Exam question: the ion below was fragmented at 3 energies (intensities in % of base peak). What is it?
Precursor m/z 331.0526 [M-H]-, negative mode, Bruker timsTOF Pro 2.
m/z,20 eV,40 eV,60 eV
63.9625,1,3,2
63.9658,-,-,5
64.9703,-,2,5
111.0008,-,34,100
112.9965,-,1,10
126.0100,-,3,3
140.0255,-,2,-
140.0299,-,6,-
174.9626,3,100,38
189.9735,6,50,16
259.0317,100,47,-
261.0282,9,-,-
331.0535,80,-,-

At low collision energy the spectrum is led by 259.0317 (C10H12ClN2O2S-); at high energy, 111.0008 (C6H4Cl-) takes over.
1. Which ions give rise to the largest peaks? 259.0317 C10H12ClN2O2S-, 189.9735 C6H5ClNO2S-, 174.9626 C6H4ClO2S-, 111.0008 C6H4Cl-
2. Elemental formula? C13H17ClN2O4S
3. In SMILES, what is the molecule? O=C(O)CCN1CCN(S(=O)(=O)c2ccc(Cl)cc2)CC1
